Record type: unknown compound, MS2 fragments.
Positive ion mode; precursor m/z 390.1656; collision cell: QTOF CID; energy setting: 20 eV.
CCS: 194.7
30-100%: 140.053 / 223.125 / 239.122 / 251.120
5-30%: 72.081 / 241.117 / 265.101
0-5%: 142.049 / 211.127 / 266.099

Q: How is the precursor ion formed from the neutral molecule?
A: [M+H]+
Q: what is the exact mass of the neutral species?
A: 389.1573
Q: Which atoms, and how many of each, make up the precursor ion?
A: C20H25FN3O2S+
Q: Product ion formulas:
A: 265.101 C13H17N2O2S+; 251.120 C13H16FN2O2+; 223.125 C12H16FN2O+; 140.053 C7H10NS+; 72.081 C4H10N+
Q: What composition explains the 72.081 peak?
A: C4H10N+
Q: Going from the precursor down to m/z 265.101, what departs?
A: C7H8FN
Q: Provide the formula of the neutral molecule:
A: C20H24FN3O2S
Q: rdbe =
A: 10
Q: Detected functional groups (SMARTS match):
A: amide, urea, benzene ring, thiophene, aryl fluoride
Q: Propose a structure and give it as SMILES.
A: CCCC(NC(=O)NCc1ccc(F)cc1)C(=O)N1CCc2sccc2C1
